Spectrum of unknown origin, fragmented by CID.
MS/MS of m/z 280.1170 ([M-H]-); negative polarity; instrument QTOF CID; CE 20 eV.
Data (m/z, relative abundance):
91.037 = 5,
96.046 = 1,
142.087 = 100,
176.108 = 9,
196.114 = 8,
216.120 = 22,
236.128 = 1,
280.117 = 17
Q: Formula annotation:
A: C12H18F3NO3
Q: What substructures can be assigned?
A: carboxylic acid; amide; piperidine; trifluoromethyl
Q: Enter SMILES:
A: CC(CC(=O)N1CCCCC1CC(=O)O)C(F)(F)F
Q: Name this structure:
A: 2-[1-(4,4,4-trifluoro-3-methylbutanoyl)piperidin-2-yl]acetic acid
